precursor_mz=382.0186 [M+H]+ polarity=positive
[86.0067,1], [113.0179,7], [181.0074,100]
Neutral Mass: 381.0106
Candidate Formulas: C16H13Cl2N3O2S (+2.0 ppm), C11H10ClF6N3OS (-6.3 ppm), C10H11F4NO8S (-7.4 ppm), C9H11F4N3O5S2 (+9.7 ppm); 168 CHNOPSFCl formulas within 10 ppm
Formula: C16H13Cl2N3O2S
Smiles: O=C(c1cnc2n(c1=O)CCS2)N1CCc2c(Cl)cc(Cl)cc2C1
Instrument: Bruker timsTOF Pro 2
Collision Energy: 40 eV
Ccs: 185.8
